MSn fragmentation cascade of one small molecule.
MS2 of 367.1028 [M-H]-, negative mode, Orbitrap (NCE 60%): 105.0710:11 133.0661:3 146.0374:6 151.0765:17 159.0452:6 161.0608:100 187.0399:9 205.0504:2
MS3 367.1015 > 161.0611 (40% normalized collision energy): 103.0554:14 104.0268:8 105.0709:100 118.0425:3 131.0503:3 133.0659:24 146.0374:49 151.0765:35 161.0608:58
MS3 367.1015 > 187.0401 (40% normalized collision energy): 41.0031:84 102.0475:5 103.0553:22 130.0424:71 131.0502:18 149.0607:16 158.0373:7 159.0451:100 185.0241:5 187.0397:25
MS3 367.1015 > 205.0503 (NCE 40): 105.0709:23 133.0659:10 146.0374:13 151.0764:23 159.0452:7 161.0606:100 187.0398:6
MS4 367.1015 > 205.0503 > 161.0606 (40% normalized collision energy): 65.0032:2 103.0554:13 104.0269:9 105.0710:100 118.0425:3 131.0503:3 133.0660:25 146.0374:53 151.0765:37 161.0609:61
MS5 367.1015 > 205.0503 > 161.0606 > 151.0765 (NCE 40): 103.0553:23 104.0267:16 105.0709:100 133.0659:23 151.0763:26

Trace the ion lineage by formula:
C17H19O9- -(C7H10O7)-> C10H9O2-
C17H19O9- -(C6H12O6)-> C11H7O3-
C17H19O9- -(C6H10O5)-> C11H9O4- -(CO2)-> C10H9O2-
Formula	C17H20O9
Np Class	Shikimates and Phenylpropanoids / Coumarins
Name	Cnidioside A
Smiles	O=C(O)CCc1cc2ccoc2cc1OC1OC(CO)C(O)C(O)C1O
Main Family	Apiaceae
